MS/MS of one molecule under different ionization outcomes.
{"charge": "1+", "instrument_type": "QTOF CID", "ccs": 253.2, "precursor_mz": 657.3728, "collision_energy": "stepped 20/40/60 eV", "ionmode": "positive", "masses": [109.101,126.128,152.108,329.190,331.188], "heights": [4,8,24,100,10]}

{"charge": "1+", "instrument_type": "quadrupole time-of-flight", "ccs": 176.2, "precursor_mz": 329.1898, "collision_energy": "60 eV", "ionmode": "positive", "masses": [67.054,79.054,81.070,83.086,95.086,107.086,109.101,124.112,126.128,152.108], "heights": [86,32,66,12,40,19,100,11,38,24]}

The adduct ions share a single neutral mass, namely 328.1828 from 657.3728 as [2M+H]+; 328.1825 from 329.1898 as [M+H]+.
formula: C16H28N2O3S
fragments: from the [M+H]+ precursor, 126.128 C8H16N+, 109.101 C8H13+, 95.086 C7H11+, 81.070 C6H9+, 67.054 C5H7+
smiles: CS(=O)(=O)C1CCCC(NC(=O)N2CC3CCCCC3C2)C1
